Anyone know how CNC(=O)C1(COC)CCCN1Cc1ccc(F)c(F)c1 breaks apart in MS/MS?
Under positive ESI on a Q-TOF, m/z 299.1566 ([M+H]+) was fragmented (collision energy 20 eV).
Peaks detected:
abundant [30-100%]: m/z 240.1202
less abundant [5-30%]: m/z 127.0359, 267.1309, 299.1572
low abundance [0-5%]: m/z 210.1098, 236.0892
CCS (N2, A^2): 166.2
